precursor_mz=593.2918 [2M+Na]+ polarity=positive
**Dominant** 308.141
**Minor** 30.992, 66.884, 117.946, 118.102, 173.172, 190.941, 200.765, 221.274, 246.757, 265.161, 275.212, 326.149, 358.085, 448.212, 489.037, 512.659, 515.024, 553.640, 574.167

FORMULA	C13H23N3O2S
RDBE	4
SMILES	CC1CCCCCN1S(=O)(=O)c1cnn(C(C)C)c1
INSTRUMENT	Bruker timsTOF Pro 2
COLLISION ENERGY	20/40/60 eV combined
CCS	294.8
